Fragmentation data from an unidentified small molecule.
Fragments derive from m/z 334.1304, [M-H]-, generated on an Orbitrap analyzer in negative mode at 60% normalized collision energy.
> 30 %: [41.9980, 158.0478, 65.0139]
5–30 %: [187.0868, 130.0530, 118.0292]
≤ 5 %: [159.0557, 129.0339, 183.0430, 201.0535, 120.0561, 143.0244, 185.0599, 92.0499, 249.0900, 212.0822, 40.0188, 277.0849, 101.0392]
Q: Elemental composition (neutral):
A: C18H17N5O2
Q: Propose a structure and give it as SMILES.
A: CCOc1cccc(-c2cc(C(=O)NN=Cc3cccnc3)[nH]n2)c1
Q: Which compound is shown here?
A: 3-(3-ethoxyphenyl)-N'-(3-pyridinylmethylene)-1H-pyrazole-5-carbohydrazide
